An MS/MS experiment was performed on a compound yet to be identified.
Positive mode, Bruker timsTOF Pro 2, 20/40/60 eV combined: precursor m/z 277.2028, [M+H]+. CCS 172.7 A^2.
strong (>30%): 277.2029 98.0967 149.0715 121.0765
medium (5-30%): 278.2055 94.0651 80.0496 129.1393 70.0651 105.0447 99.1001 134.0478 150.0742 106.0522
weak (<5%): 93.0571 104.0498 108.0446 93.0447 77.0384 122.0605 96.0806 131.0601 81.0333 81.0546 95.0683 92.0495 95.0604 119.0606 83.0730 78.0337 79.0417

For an [M+H]+ ion, the uncharged species has mass 277.2028 - 1.0073 = 276.1955 Da.
At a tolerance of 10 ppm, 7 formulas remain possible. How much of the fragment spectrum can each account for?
C15H24N4O +1.9 ppm, 89%
C12H25FN4O2 -2.3 ppm, 39%
C13H29N2O2P -4.1 ppm, 37%
C8H21FN10 +7.4 ppm, 50%
Best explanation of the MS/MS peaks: C15H24N4O (+1.9 ppm, RDBE 6).
Interpretation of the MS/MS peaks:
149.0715 C8H9N2O+, loss of C7H16N2
134.0478 C7H6N2O+, loss of C8H19N2
129.1393 C7H17N2+, loss of C8H8N2O
121.0765 C7H9N2+, loss of C8H16N2O
105.0447 C6H5N2+, loss of C9H20N2O
98.0967 C6H12N+, loss of C9H13N3O
94.0651 C6H8N+, loss of C9H17N3O
80.0496 C5H6N+, loss of C10H19N3O
70.0651 C4H8N+, loss of C11H17N3O
So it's C1C(C(=O)N(C)C2CCN(C)CC2)C1c1cnn(C)c1, which fits C15H24N4O.
Any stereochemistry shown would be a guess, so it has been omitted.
